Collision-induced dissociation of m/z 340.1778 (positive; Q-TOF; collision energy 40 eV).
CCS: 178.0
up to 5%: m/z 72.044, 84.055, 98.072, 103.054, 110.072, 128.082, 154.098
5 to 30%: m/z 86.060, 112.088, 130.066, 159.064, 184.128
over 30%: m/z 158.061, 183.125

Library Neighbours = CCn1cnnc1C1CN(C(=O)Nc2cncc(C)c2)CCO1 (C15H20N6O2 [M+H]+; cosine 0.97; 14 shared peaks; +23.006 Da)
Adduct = [M+H]+
Formula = C18H21N5O2
Fragments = 183.125 C8H15N4O+, 158.061 C10H8NO+, 130.066 C9H8N+, 112.088 C5H10N3+, 98.072 C4H8N3+, 86.060 C4H8NO+
Smiles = CCn1cnnc1C1CN(C(=O)c2c(C)[nH]c3ccccc23)CCO1
Name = 3-[2-(4-ethyl-4H-1,2,4-triazol-3-yl)morpholine-4-carbonyl]-2-methyl-1H-indole
